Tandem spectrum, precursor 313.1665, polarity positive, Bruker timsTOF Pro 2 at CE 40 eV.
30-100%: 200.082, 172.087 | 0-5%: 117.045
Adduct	[M+H]+
Formula	C17H20N4O2
Fragments	200.082 C11H10N3O+, 172.087 C10H10N3+
Groups	amide, alcohol, benzene ring, pyrrolidine
Smiles	CCc1nc(-c2ccc(C(=O)N3CC(O)C4(CC4)C3)cc2)n[nH]1
Name	5-[4-(5-ethyl-1H-1,2,4-triazol-3-yl)benzoyl]-5-azaspiro[2.4]heptan-7-ol
